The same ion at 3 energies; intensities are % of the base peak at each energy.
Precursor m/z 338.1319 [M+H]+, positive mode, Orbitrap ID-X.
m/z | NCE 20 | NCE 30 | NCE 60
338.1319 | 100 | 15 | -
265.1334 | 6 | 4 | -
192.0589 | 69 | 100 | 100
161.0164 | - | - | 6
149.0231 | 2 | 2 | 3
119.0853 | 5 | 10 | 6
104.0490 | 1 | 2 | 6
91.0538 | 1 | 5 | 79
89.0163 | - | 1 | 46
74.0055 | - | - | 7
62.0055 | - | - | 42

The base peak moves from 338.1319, C19H20N3OS+, at the lowest energy to 192.0589, C9H10N3S+, at the highest.
fragments	192.0589 C9H10N3S+, 119.0853 C9H11+, 91.0538 C7H7+
formula	C19H19N3OS
smiles	CCC(C(=O)N(C)c1nnc(-c2ccccc2)s1)c1ccccc1
